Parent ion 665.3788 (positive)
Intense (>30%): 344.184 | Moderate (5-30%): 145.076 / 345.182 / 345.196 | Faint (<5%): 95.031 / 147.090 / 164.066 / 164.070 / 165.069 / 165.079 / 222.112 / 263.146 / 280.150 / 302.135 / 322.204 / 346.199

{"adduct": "[2M+Na]+", "formula": "C18H27NO4", "precursor_ion": "C36H54N2NaO8+", "fragments": "344.184 C18H27NNaO4+; 302.135 C15H21NNaO4+; 164.070 C9H10NO2+", "smiles": "COC1CC(CO)N(C(=O)COc2cc(C)ccc2C(C)C)C1", "instrument": "Bruker timsTOF Pro 2", "collision_energy": "60 eV", "ccs": "256.6"}
